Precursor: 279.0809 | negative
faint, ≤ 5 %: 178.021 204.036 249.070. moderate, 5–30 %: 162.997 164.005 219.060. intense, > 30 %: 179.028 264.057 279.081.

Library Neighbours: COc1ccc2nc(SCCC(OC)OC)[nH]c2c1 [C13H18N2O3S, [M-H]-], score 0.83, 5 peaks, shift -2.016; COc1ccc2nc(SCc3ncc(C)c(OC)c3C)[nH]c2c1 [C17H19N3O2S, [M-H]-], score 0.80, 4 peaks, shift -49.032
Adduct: [M-H]-
Formula: C13H16N2O3S
Fragments: 264.057 C12H12N2O3S-; 219.060 C11H11N2OS-; 179.028 C8H7N2OS-; 164.005 C7H4N2OS-; 162.997 C7H3N2OS-
Neutral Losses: CH3 (a methyl radical) to 264.057
Smiles: COc1ccc2nc(SCC3COCOC3)[nH]c2c1
Instrument: Bruker timsTOF Pro 2
Collision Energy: 20 eV
Ccs: 167.3
